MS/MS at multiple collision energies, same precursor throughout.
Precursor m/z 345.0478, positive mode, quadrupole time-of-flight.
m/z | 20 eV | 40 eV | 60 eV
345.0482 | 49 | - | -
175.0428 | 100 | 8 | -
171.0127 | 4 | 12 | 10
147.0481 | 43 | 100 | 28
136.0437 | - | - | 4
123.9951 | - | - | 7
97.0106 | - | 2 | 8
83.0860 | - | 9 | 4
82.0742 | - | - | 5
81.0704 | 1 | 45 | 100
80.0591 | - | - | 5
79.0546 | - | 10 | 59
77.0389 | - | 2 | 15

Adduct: [M+H]+
Fragments: 171.0127 C7H5ClFN2+, 147.0481 C6H11O2S+, 81.0704 C6H9+, 77.0389 C6H5+
Formula: C14H14ClFN2O3S
Smiles: O=S1(=O)CCCC(Cc2nc(-c3ccc(Cl)cc3F)no2)C1
